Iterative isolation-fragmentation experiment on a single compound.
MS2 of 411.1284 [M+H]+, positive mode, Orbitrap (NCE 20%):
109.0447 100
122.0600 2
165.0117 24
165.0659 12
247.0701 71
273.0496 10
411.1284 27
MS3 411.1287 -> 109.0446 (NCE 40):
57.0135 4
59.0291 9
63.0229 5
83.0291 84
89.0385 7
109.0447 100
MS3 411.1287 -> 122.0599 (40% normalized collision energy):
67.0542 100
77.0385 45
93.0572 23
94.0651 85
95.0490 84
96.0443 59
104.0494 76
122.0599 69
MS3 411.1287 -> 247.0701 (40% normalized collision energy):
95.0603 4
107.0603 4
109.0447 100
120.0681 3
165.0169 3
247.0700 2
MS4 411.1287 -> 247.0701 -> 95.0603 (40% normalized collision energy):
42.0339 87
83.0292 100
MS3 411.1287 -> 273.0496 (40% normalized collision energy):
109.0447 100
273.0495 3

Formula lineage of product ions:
C21H20FN4O2S+ -(C14H14N4O2S)-> C7H6F+
C21H20FN4O2S+ -(C14H12FN3OS)-> C7H8NO+
C21H20FN4O2S+ -(C8H8N2O2)-> C13H12FN2S+
C21H20FN4O2S+ -(C7H10N2O)-> C14H10FN2OS+
What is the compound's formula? C21H19FN4O2S
Q: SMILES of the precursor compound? Cc1nn(Cc2ccc(F)cc2)c2sc(C(=O)NCCc3ccc(=O)[nH]c3)cc12
